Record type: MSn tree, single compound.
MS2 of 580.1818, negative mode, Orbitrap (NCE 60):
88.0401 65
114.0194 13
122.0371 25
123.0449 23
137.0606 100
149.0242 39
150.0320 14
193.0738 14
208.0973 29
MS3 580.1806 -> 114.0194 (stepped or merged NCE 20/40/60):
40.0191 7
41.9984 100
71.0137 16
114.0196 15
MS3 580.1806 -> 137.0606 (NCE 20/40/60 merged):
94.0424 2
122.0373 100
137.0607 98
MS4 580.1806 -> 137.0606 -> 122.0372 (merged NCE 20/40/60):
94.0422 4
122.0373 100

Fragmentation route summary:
C30H30NO11- -(C26H26O8)-> C4H4NO3-
C30H30NO11- -(C22H21NO9)-> C8H9O2- -(CH3)-> C7H6O2-
How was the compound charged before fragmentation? [M-H]-. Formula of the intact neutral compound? C30H31NO11. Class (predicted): Depsides and depsidones. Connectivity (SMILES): COc1cc(C)c(C(=O)Oc2cc(C)c(C(=O)Oc3cc(C)c(C(=O)NC(C)C(=O)O)c(O)c3)c(OC)c2)c(OC)c1. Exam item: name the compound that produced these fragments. Amidepsine E.
